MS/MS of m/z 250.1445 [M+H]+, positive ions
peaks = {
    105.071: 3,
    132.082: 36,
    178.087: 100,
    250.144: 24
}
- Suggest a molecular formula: C14H19NO3
- Precursor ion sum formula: C14H20NO3+
- Product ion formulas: 178.087 C10H12NO2+; 132.082 C9H10N+
- SMILES: CC1(C)COC(c2ccccc2)CN1CC(=O)O
- Instrument: Bruker timsTOF Pro 2
- CE: 20 eV
- CCS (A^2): 158.2
